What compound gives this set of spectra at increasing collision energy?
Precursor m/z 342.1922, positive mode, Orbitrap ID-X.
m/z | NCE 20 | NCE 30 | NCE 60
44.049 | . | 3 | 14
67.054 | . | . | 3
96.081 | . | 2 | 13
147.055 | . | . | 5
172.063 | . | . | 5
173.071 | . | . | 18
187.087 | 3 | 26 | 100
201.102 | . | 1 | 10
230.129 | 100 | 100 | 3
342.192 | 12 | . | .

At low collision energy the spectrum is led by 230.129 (C13H16N3O+); at high energy, 187.087 (C11H11N2O+) takes over.
Adduct: [M+H]+
Fragments: 230.129 C13H16N3O+, 187.087 C11H11N2O+, 173.071 C10H9N2O+, 96.081 C6H10N+, 44.049 C2H6N+
Formula: C18H23N5O2
Smiles: CC(C)c1noc(CN2CCC(n3c(=O)[nH]c4ccccc43)CC2)n1
